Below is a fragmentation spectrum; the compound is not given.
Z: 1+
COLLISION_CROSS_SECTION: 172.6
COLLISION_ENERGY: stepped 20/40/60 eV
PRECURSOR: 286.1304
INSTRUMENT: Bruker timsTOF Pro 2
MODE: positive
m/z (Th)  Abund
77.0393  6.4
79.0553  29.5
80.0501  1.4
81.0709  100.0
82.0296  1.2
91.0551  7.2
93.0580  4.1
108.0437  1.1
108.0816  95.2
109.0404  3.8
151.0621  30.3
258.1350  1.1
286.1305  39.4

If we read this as [M+H]+, the neutral should be 286.1304 - 1.0073 = 285.1231 Da.
Note: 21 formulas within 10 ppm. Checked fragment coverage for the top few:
C14H15N5O2 +1.9 ppm, 100%
C11H16FN5O3 -2.1 ppm, 100%
C12H20N3O3P -3.9 ppm, 100%
C13H20ClN3O2 -4.5 ppm, 100%
Result: C14H15N5O2 (+1.9 ppm, RDBE 10). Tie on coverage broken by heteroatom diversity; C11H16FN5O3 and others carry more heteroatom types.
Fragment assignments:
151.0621 C6H7N4O+, loss of C8H9NO
109.0404 C5H5N2O+, loss of C9H11N3O
108.0816 C7H10N+, loss of C7H6N4O2
93.0580 C6H7N+, loss of C8H9N4O2
91.0551 C7H7+, loss of C7H9N5O2
81.0709 C6H9+, loss of C8H7N5O2
79.0553 C6H7+, loss of C8H9N5O2
77.0393 C6H5+, loss of C8H11N5O2
Formula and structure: C14H15N5O2; COc1cnc(-c2noc(C3(C#N)CCCCC3)n2)cn1
